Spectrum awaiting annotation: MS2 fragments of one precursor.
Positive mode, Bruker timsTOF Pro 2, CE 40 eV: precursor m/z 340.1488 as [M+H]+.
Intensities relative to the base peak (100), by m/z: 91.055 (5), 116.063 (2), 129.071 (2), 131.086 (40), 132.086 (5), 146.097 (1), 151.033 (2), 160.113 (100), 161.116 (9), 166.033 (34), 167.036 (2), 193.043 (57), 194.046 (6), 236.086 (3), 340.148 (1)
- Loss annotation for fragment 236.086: C8H8
- Composition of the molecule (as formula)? C19H21N3OS
- Double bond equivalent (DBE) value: 11
- Structure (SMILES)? Cc1sc2nc(CN3Cc4ccccc4CC3C)[nH]c(=O)c2c1C
- Known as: 5,6-dimethyl-2-[(3-methyl-1,2,3,4-tetrahydroisoquinolin-2-yl)methyl]-3H,4H-thieno[2,3-d]pyrimidin-4-one
